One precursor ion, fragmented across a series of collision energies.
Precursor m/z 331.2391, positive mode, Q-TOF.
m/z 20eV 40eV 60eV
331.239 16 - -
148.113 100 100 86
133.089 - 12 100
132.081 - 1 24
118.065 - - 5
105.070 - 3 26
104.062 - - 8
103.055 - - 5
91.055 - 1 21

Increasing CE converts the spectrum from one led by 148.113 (C10H14N+) to one led by 133.089 (C9H11N+).
{"adduct": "[M+H]+", "formula": "C20H30N2O2", "smiles": "CCOC1CC2(CCN(C(=O)C(Cc3ccccc3)N(C)C)C2)C1"}
